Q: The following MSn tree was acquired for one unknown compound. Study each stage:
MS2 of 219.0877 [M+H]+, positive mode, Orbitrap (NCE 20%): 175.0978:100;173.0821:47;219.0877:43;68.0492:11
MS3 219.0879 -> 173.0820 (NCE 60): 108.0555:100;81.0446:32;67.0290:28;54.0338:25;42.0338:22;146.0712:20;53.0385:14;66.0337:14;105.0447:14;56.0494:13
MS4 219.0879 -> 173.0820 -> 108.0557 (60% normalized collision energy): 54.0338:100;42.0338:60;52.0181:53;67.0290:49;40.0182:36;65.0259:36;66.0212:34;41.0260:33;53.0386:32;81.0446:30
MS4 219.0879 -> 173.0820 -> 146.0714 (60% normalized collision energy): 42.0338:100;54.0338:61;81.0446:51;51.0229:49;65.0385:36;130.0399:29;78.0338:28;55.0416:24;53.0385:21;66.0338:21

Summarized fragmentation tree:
C10H11N4O2+ -(CH2O2)-> C9H9N4+ -(CHN)-> C8H8N3+
1. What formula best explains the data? C10H10N4O2
2. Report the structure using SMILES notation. Cc1cnc(-c2ccn(C)n2)nc1C(=O)O
